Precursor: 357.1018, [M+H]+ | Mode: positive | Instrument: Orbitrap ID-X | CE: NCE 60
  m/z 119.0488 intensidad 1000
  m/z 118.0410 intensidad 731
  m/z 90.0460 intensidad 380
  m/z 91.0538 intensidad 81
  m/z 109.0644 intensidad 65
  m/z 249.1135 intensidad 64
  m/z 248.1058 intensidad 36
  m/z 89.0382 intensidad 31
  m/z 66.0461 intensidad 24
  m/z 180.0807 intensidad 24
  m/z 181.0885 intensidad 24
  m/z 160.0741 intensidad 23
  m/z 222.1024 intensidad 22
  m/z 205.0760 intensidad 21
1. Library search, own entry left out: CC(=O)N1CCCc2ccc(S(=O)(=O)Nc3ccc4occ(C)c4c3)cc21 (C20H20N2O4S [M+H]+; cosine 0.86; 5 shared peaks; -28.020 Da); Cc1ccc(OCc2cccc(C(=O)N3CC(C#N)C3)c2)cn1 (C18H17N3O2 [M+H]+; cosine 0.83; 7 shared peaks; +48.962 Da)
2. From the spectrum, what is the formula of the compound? C17H16N4O3S
3. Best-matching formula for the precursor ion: C17H17N4O3S+
4. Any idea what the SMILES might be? CS(=O)(=O)Cc1ccc(C(=O)Nc2cccc(-c3ncn[nH]3)c2)cc1
